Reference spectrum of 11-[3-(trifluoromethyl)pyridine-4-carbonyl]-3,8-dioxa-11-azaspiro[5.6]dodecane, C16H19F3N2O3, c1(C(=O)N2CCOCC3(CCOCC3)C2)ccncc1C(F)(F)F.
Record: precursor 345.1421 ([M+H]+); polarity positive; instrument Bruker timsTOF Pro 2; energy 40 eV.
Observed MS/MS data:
345.141,0.051
247.068,0.055
218.043,0.155
217.059,0.051
197.052,0.040
174.016,0.262
170.118,0.062
151.030,0.124
148.037,1.000
146.022,0.050
131.024,0.053
111.081,0.034
93.070,0.034
81.070,0.094
79.054,0.089
